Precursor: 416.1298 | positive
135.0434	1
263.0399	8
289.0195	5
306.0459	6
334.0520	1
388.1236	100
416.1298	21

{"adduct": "[M+H]+", "formula": "C20H22ClN5OS", "precursor_ion": "C20H23ClN5OS+", "smiles": "Cc1nc(-c2nnn(-c3ccc(Cl)cc3)c2C)sc1C(=O)NC1CCCCC1", "instrument": "Orbitrap ID-X", "collision_energy": "NCE 20%"}
